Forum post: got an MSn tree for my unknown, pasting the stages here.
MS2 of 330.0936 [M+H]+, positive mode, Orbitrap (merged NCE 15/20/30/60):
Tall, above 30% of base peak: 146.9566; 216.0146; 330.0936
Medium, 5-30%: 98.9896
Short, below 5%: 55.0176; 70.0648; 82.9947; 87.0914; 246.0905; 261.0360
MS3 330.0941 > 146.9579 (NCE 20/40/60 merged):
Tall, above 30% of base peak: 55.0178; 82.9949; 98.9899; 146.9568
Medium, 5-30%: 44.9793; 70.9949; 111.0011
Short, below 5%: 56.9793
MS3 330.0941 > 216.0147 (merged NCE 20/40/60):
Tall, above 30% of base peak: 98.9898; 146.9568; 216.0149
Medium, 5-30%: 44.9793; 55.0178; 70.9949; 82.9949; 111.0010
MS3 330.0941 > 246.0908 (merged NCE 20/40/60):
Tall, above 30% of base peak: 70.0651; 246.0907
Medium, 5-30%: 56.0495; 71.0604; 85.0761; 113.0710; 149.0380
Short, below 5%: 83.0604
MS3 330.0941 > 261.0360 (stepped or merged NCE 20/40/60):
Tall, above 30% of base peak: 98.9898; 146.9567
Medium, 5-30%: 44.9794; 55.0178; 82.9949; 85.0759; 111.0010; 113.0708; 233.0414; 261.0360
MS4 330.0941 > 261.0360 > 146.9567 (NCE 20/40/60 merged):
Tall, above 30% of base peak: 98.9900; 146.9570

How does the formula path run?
C13H20N3O3S2+ -(C9H17N3O)-> C4H3O2S2+
C13H20N3O3S2+ -(C5H10N2O)-> C8H10NO2S2+
C13H20N3O3S2+ -(C4H4S)-> C9H16N3O3S+
C13H20N3O3S2+ -(C4H7N)-> C9H13N2O3S2+ -(C5H10N2O)-> C4H3O2S2+
Give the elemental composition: C13H19N3O3S2. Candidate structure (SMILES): O=C(C1CCCN1S(=O)(=O)c1cccs1)N1CCNCC1.
